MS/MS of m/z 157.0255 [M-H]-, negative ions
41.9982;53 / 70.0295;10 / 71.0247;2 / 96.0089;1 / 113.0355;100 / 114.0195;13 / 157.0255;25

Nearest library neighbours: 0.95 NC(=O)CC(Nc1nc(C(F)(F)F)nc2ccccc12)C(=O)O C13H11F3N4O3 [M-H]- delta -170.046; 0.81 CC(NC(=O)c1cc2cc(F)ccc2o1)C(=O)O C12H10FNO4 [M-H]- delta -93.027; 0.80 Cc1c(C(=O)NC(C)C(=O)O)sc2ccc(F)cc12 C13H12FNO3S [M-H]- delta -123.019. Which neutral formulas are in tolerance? C5H6N2O4 (+0.1 ppm), C3H8F2N2OS (+1.5 ppm). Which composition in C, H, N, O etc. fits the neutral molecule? C5H6N2O4. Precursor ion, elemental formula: C5H5N2O4-. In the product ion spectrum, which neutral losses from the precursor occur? CHNO (isocyanic acid) to 114.0195; CO2 (carbon dioxide) to 113.0355. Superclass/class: Carboxylic acids and derivatives / Amino acids, peptides, and analogues. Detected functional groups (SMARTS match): carboxylic acid; imide; urea. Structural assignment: O=C1CC(C(=O)O)NC(=O)N1. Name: L-Dihydroorotic acid. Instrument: Orbitrap ID-X. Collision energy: NCE 15%.
